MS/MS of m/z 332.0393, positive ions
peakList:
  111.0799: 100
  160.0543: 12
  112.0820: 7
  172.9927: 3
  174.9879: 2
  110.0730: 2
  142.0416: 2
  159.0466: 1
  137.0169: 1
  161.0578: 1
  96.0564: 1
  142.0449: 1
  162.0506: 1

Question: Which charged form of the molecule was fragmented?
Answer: [M+H]+
Question: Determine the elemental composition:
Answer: C13H15Cl2N3OS
Question: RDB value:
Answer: 7
Question: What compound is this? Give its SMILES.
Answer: CC(c1ccc(Cl)c(Cl)c1)S(=O)Cc1nnc(C)n1C
Question: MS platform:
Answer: Bruker timsTOF Pro 2
Question: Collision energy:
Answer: 40 eV
Question: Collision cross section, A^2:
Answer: 160.9
